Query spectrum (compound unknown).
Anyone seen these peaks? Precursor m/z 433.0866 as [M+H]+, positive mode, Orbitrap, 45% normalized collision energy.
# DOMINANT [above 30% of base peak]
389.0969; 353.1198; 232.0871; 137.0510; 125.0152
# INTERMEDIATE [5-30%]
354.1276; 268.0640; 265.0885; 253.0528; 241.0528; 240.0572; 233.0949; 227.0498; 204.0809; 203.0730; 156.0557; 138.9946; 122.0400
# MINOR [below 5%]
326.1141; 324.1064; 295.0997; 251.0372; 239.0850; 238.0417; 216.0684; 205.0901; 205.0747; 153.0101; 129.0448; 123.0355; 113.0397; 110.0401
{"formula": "C23H14ClFN4O2", "smiles": "c1ccc(-c2nc3c4ccccc4n(CC(=O)c4cccc(Cl)c4)c(=O)n3n2)cc1F"}
